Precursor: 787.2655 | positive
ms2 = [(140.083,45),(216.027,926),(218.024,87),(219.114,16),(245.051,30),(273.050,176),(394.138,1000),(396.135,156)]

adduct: [2M+H]+
formula: C17H23N5O2S2
smiles: Cc1cccc(C)c1NC(=O)CNC(=O)CSc1nnc(NC(C)C)s1
instrument: Bruker timsTOF Pro 2
collision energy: 20/40/60 eV combined
ccs: 263.0
